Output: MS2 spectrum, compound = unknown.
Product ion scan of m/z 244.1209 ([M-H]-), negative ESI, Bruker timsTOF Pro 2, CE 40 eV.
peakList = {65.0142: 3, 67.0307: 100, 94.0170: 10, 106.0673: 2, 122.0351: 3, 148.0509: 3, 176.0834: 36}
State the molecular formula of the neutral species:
C12H15N5O
Identified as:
3-(1H-pyrazol-1-yl)-1-(1H-pyrazole-5-carbonyl)piperidine
Structure, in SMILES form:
O=C(c1ccn[nH]1)N1CCCC(n2cccn2)C1
